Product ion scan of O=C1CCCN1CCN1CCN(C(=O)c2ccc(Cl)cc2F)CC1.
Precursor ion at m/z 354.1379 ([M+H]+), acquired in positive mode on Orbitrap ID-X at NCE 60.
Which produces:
41.038=2
44.049=4
69.033=32
69.070=3
84.080=16
112.075=100
156.985=12
